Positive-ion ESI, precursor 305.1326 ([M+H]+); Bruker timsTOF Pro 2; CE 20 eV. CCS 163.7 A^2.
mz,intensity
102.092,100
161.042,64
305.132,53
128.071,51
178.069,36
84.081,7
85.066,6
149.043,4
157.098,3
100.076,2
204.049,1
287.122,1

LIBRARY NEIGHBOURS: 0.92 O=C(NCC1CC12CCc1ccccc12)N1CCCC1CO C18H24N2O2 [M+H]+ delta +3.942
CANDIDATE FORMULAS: C16H20N2O2S (+2.5 ppm), C11H21ClN6S (+5.4 ppm), C13H18F2N2O4 (+6.1 ppm), C18H21ClO2 (+7.6 ppm), C16H17FN2O3 (+9.9 ppm); 42 CHNOPSFCl formulas within 10 ppm
FORMULA: C16H20N2O2S
PRECURSOR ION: C16H21N2O2S+
FRAGMENTS: 161.042 C10H9S+, 128.071 C6H10NO2+, 102.092 C5H12NO+
GROUPS: alcohol, urea, benzene ring, pyrrolidine, thiophene
SMILES: O=C(NCCc1csc2ccccc12)N1CCCC1CO
